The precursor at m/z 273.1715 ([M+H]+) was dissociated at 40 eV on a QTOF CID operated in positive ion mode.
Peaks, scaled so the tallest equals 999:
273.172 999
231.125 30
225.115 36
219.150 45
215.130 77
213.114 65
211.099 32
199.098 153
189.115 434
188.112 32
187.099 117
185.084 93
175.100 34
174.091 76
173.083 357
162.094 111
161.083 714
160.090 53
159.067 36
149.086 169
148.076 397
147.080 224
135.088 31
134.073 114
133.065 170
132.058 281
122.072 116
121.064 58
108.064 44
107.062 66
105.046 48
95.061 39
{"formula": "C15H20N4O", "groups": "aniline nitrogen, pyridine, morpholine", "smiles": "Cc1cc(N2CC(C)OC(C3CC3)C2)n2ncnc2c1"}
